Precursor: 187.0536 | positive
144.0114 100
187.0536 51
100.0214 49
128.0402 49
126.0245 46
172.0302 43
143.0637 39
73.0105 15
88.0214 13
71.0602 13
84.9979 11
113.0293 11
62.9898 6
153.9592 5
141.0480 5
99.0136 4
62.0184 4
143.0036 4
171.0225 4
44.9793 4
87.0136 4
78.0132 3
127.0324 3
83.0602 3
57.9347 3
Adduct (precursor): [M+H]+. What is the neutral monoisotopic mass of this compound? 186.0463. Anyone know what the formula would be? C7H10N2O2S. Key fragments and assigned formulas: 172.0302 C6H8N2O2S+; 144.0114 C5H6NO2S+; 143.0637 C6H11N2S+; 141.0480 C6H9N2S+; 128.0402 C5H8N2S+; 126.0245 C5H6N2S+; 100.0214 C4H6NS+; 84.9979 C3H3NS+. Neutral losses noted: CH3 (a methyl radical) to 172.0302, CO2 (carbon dioxide) to 143.0637, CH2O2 (formic acid (or H2O + CO)) to 141.0480. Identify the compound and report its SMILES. Cc1nc(N(C)C)sc1C(=O)O. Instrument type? Orbitrap ID-X. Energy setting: 45% (normalized).
